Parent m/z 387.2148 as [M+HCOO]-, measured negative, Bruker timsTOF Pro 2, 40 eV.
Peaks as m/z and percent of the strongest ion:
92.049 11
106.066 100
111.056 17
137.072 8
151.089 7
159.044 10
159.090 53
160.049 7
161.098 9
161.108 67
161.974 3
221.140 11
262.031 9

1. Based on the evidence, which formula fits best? C18H26N6O
2. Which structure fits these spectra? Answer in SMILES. CC(C(=O)N1CCN(c2ccccc2)CC1)n1nnnc1C(C)(C)C
